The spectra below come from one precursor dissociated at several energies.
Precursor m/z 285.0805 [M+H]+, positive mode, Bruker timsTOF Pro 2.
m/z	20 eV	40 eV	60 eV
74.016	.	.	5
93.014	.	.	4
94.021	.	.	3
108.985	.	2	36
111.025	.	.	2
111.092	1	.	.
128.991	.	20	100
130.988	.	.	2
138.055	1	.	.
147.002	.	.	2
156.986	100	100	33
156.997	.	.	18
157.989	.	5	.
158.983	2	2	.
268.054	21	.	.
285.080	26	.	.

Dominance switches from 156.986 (C7H3ClFO+) to 128.991 (C6H3ClF+) across the collision energy range.
1. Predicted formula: C13H14ClFN2O2
2. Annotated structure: CC1CN(C(=O)c2ccc(F)cc2Cl)CC1C(N)=O
3. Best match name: (3S,4S)-1-(2-chloro-4-fluorobenzoyl)-4-methylpyrrolidine-3-carboxamide
